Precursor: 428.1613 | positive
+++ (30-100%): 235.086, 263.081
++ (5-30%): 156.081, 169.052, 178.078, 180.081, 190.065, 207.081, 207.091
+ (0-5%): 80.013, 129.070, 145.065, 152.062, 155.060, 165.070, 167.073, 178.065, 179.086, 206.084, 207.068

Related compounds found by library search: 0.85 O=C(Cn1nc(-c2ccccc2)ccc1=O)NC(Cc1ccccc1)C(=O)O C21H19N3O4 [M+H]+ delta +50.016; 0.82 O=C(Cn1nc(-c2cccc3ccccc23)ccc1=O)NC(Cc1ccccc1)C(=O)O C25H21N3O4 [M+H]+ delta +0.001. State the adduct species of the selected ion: [M+H]+. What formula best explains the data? C25H21N3O4. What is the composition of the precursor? C25H22N3O4+. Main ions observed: 263.081 C16H11N2O2+; 235.086 C15H11N2O+; 207.091 C14H11N2+; 206.084 C14H10N2+; 169.052 C11H7NO+; 145.065 C10H9O+; 129.070 C10H9+; 80.013 C4H2NO+. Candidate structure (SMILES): n1(CC(=O)NC(Cc2ccccc2)C(=O)O)nc(-c2ccc3ccccc3c2)ccc1=O. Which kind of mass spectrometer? Orbitrap ID-X, MSn scans merged into one pseudo-MS2. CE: NCE 15/20/40/60 merged.
